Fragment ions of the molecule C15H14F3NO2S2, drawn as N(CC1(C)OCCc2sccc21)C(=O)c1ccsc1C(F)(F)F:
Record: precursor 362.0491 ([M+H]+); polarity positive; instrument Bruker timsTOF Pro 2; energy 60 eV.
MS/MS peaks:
Mz=178.9782; y=100.0 | Mz=150.9832; y=99.6 | Mz=134.0193; y=40.3 | Mz=105.0707; y=24.3 | Mz=135.9861; y=20.4 | Mz=149.0427; y=18.7 | Mz=111.0272; y=15.7 | Mz=125.0425; y=10.5
CCS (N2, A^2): 168.7
